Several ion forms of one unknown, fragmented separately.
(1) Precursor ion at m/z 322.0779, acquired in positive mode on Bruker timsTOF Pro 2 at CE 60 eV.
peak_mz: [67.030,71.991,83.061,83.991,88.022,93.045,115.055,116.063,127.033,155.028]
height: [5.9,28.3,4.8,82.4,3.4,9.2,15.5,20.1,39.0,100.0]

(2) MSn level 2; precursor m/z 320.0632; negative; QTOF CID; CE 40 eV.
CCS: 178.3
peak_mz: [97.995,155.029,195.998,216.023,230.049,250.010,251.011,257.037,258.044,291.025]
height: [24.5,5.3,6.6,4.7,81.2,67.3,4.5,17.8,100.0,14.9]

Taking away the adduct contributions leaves 321.0706 from 322.0779 as [M+H]+, 321.0705 from 320.0632 as [M-H]-.
{"formula": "C15H16ClN3OS", "fragments": "from the [M-H]- precursor, 291.025 C13H10ClN3OS-; 155.029 C6H7N2OS-; 97.995 C3H2N2S-", "smiles": "CCNc1nc(C(=O)N2CCc3cc(Cl)ccc3C2)cs1"}
